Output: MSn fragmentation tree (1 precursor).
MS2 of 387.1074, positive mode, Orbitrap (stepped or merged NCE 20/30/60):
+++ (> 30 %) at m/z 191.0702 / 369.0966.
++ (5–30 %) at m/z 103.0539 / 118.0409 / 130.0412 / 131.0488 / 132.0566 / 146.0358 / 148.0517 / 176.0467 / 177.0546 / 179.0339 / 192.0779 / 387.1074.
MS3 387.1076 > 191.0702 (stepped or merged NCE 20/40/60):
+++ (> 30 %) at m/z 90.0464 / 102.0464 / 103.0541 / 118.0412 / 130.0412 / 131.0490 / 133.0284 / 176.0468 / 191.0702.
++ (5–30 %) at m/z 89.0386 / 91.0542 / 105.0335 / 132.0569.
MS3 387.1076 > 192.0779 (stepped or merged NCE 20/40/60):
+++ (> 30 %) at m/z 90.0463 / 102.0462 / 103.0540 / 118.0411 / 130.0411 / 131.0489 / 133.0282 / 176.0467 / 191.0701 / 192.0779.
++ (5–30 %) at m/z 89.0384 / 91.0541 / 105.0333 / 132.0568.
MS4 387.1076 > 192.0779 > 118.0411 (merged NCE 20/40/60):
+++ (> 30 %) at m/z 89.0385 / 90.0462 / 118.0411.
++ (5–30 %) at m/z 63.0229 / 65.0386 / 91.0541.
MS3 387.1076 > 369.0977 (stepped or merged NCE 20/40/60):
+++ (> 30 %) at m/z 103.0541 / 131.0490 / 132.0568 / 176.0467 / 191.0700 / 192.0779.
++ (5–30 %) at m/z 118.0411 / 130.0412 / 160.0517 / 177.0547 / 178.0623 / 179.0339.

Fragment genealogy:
C20H19O8+ -(C9H8O5)-> C11H11O3+
C20H19O8+ -(C9H7O5)-> C11H12O3+ -(C3H6O2)-> C8H6O+
C20H19O8+ -(H2O)-> C20H17O7+
By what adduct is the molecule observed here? [M+H]+. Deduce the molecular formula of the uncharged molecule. C20H18O8. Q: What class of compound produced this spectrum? Coumarinolignans. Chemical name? Moluccanin. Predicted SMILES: COc1cc(C2Oc3cc4oc(=O)ccc4cc3OC2CO)cc(OC)c1O. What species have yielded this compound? Aleurites moluccanus.
